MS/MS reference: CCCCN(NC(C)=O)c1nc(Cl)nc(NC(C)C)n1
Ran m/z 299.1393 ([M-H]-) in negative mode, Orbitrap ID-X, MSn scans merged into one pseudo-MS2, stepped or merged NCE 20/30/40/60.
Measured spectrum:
m/z 66.0094; 0.75 | 83.0607; 0.03 [C4H7N2-] | 93.0203; 0.05 [C3HN4-] | 121.0264; 0.13 | 122.0342; 0.08 | 123.0308; 0.11 | 149.0575; 0.06 | 154.0976; 0.03 | 164.0809; 0.33 [C6H8N6-] | 165.0887; 0.10 [C6H9N6-] | 178.0965; 0.07 [C7H10N6-] | 221.1510; 1.00 [C10H17N6-] | 242.1168; 0.06 [C10H17ClN5-] | 243.0756; 0.19 [C8H12ClN6O-] | 257.1275; 0.04 [C10H18ClN6-] | 299.1374; 0.52 [C12H20ClN6O-]
